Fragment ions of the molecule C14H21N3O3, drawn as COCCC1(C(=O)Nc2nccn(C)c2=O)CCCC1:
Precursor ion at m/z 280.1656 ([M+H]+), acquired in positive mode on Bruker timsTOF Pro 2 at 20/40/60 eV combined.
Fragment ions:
67.055 (102) C5H7+, 93.071 (56) C7H9+, 95.086 (999) C7H11+, 127.113 (239) C8H15O+, 155.108 (113) C9H15O2+
CCS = 163.1
